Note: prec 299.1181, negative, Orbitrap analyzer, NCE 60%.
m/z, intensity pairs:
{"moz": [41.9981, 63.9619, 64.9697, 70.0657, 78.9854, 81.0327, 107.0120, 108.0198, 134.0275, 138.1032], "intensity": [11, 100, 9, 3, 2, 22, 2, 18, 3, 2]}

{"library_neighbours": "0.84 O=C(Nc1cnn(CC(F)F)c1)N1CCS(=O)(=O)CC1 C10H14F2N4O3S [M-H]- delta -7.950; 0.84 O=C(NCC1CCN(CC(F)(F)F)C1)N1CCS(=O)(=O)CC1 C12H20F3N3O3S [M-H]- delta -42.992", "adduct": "[M-H]-", "formula": "C12H20N4O3S", "fragments": "108.0198 C4H2N3O-; 81.0327 C3H3N3-; 63.9619 O2S-", "diagnostic_ions": "41.9981 = cyanate", "smiles": "CC(C)(C)n1cc(NC(=O)N2CCS(=O)(=O)CC2)cn1"}
